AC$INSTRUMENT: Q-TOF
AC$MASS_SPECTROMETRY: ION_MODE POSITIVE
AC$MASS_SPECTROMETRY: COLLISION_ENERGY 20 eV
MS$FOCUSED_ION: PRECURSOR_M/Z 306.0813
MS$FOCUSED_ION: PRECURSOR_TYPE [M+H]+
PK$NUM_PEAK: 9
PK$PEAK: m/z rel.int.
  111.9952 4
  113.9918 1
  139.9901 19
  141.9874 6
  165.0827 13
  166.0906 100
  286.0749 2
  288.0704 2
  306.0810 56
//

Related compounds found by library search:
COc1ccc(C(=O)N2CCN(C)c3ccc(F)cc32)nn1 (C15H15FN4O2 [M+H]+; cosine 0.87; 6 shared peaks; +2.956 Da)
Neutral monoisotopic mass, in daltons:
305.0731
Candidate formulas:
C15H13ClFN3O (+3.0 ppm), C14H18Cl2FNO (-3.0 ppm), C10H13F2N5O2S (-5.8 ppm); 50 CHNOPSFCl formulas within 10 ppm
Composition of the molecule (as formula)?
C15H13ClFN3O
Rings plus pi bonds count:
10
Functional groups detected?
amide, aniline nitrogen, benzene ring, pyridine, aryl fluoride, aryl chloride
Suggested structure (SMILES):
CN1CCN(C(=O)c2ccc(Cl)cn2)c2ccc(F)cc21
